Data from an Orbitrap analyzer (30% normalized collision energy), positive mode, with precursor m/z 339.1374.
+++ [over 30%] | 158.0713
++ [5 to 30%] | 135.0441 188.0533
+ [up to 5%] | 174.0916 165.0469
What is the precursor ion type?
[M+H]+
What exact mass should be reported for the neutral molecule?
338.1298
Which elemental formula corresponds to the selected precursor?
C19H20ClN4+
Note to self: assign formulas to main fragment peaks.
158.0713 C9H8N3+
Calculated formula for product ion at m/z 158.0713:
C9H8N3+
Which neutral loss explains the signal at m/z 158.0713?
C10H12ClN
Molecular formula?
C19H19ClN4
Ring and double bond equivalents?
12
Detected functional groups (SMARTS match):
secondary amine; benzene ring; aryl chloride
Compound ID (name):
{[1-(3-chlorophenyl)cyclopropyl]methyl}[phenyl(4H-1,2,4-triazol-3-yl)methyl]amine
Assigned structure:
Clc1cccc(C2(CNC(c3ccccc3)c3ncn[nH]3)CC2)c1
